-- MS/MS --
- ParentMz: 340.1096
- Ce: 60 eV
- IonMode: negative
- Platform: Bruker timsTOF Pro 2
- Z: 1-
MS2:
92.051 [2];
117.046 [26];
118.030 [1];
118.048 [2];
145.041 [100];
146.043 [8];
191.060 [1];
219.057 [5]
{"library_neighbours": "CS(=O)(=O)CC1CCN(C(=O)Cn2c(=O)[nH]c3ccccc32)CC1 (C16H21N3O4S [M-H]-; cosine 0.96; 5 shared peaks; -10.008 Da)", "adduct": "[M-H]-", "candidate_formulas": "C14H20F4NO2P (+0.3 ppm), C21H15N3O2 (+1.3 ppm), C20H20ClNO2 (-4.0 ppm), C7H19ClF3N7O3 (-6.2 ppm), C19H14F3N3 (+8.5 ppm); 63 CHNOPSFCl formulas within 10 ppm", "formula": "C21H15N3O2", "smiles": "O=C(Nc1ccccc1)c1cccc(Oc2cnc3ccccc3n2)c1"}
